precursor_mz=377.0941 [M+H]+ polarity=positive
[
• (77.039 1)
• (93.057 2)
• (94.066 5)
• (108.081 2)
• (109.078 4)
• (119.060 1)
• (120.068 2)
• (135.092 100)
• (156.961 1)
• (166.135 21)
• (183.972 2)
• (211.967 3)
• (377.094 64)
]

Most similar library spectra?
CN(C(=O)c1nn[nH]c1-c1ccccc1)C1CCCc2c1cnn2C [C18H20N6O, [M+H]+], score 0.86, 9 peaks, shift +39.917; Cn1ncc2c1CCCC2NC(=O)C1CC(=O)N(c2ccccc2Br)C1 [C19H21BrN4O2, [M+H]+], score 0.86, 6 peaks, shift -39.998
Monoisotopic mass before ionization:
376.0858
Formula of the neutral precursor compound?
C18H18Cl2N4O
Assign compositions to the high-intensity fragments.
166.135 C9H16N3+; 135.092 C8H11N2+; 109.078 C6H9N2+; 94.066 C6H8N+
Report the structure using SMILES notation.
c12c(cnn1C)C(N(C)C(=O)c1[nH]c3ccc(Cl)cc3c1Cl)CCC2
MS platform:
Bruker timsTOF Pro 2
Collision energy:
stepped 20/40/60 eV
CCS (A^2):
192.4
